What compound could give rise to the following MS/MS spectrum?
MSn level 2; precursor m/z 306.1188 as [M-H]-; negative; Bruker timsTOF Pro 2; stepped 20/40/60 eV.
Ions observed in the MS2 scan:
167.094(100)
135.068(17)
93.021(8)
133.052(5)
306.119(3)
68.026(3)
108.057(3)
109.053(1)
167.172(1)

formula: C11H16F3N5O2
name: (2S,4R)-4-methoxy-2-(1H-1,2,4-triazol-5-yl)-N-[(2R)-1,1,1-trifluoropropan-2-yl]pyrrolidine-1-carboxamide
smiles: COC1CC(c2ncn[nH]2)N(C(=O)NC(C)C(F)(F)F)C1
